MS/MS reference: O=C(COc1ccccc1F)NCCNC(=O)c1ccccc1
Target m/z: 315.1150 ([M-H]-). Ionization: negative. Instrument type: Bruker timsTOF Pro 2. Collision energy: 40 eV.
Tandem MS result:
large: 121.0293 77.0395 [C6H5-]
medium: 148.0428 110.0419
small: 118.0286 [C7H4NO-]
